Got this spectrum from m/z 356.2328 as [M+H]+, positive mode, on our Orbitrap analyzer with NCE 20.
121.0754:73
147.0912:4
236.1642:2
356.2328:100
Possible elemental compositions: C18H33ClF3N (+0.5 ppm), C21H29N3O2 (-1.3 ppm), C15H35Cl2N5 (-4.0 ppm), C15H34ClN3O4 (+4.9 ppm); 15 CHNOPSFCl formulas within 5 ppm
Neutral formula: C21H29N3O2
Precursor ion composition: C21H30N3O2+
Peak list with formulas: 147.0912 C9H11N2+, 121.0754 C7H9N2+
Identify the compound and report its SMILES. CCCc1ccc(OCC(O)CN2CCN(c3ccccn3)CC2)cc1
